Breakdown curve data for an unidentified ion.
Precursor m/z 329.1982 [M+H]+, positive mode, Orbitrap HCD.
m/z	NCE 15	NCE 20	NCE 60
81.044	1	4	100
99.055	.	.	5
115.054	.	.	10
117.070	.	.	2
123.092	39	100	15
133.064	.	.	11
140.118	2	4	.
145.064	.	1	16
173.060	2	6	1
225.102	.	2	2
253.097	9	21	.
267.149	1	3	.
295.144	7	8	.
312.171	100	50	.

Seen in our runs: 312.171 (C18H22N3O2+) tops the low-energy scan, 81.044 (C4H5N2+) tops the high-energy scan.
- MS2 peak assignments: 312.171 C18H22N3O2+; 253.097 C15H13N2O2+; 145.064 C10H9O+; 133.064 C9H9O+; 123.092 C7H11N2+; 115.054 C9H7+; 81.044 C4H5N2+
- Best-fit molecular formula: C18H24N4O2
- Top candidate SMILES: COc1cccc2c1CCC2(N)C(=O)NCc1ccn(C(C)C)n1
